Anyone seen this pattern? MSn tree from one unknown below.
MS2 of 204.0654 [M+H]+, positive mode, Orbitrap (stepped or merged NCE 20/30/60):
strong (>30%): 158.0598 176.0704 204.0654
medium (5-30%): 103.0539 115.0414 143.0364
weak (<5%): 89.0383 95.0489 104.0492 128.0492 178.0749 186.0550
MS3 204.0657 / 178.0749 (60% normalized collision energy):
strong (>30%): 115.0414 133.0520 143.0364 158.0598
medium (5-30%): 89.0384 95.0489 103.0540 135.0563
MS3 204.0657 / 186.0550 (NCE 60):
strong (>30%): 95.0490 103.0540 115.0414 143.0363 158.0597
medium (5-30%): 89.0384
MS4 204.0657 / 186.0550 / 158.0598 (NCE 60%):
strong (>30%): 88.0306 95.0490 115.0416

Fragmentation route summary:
C11H10NO3+, minus H2O gives C11H8NO2+, minus CO gives C10H8NO+
Formula	C11H9NO3
Smiles	COc1ccc2nc(C(=O)O)ccc2c1
